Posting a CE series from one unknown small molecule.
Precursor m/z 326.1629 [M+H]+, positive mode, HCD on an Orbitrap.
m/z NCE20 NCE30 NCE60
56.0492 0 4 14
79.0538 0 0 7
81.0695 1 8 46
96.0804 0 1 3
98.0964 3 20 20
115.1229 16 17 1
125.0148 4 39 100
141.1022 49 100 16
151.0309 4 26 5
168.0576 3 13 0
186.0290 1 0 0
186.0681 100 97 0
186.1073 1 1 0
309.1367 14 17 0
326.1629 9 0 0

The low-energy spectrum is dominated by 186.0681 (C9H13ClNO+), the high-energy spectrum by 125.0148 (C7H6Cl+).
Formula	C16H24ClN3O2
Smiles	NC1CCCC1CNC(=O)NCC(CO)c1ccc(Cl)cc1
